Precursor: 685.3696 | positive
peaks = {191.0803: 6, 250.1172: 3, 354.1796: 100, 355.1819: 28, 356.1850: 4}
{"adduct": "[2M+Na]+", "formula": "C18H25N3O3", "fragments": "354.1796 C18H25N3NaO3+, 191.0803 C10H11N2O2+", "smiles": "CN1CCC(CNC(=O)NCC2Cc3ccccc3CO2)CC1=O", "name": "1-{[(3S)-3,4-dihydro-1H-2-benzopyran-3-yl]methyl}-3-[(1-methyl-2-oxopiperidin-4-yl)methyl]urea", "instrument": "Bruker timsTOF Pro 2", "collision_energy": "60 eV", "ccs": "253.9"}
